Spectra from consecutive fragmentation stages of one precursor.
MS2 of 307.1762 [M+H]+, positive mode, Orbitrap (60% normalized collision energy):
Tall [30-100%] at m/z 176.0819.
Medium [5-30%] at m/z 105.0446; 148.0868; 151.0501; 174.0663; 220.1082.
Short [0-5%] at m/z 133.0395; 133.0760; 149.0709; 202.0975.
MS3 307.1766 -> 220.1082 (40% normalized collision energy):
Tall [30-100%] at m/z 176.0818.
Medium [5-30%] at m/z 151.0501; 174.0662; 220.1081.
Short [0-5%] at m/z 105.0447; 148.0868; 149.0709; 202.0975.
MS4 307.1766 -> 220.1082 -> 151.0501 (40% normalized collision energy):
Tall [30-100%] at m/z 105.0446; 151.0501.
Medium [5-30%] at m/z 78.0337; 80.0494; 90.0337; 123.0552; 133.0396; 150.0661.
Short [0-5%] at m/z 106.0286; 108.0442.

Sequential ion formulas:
C15H23N4O3+ -(C4H9NO)-> C11H14N3O2+
Provide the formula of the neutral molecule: C15H22N4O3. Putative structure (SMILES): C1CN(c2ccc(NC(=O)N3CC(CO)C3)c(C)n2)CCO1.
